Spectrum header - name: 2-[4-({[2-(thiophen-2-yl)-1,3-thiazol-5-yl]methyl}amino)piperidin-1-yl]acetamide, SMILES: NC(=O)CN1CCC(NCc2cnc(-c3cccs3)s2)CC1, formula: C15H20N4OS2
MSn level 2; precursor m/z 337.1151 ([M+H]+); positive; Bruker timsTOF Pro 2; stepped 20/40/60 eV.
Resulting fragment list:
peak MZ Int. label
1 179.9942 999 C8H6NS2+
2 159.0668 151
3 181.9903 106
4 70.9952 62
5 110.0068 59 C5H4NS+
6 187.0985 38
7 132.0566 36
8 136.0221 32 C7H6NS+
